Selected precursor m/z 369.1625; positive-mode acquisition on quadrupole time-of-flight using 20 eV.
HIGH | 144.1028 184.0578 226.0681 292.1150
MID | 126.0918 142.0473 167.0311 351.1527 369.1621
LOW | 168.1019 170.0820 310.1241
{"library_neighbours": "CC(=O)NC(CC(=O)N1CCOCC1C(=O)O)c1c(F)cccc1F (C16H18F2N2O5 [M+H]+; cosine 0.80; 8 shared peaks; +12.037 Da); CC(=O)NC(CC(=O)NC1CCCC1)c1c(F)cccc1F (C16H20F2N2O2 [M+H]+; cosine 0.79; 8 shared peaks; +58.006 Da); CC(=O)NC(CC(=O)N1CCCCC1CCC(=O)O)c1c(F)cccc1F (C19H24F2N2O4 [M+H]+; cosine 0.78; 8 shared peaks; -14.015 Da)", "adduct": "[M+H]+", "candidate_formulas": "C18H22F2N2O4 (+1.2 ppm), C16H24F4N2OS (+1.8 ppm), C14H26F5O3P (+3.4 ppm), C12H23F2N6O3P (+4.1 ppm), C11H25FN8OS2 (-6.7 ppm); 83 CHNOPSFCl formulas within 10 ppm", "formula": "C18H22F2N2O4", "precursor_ion": "C18H23F2N2O4+", "smiles": "N(CC(C)C(=O)O)(C(=O)CC(NC(C)=O)c1c(F)cccc1F)C1CC1"}
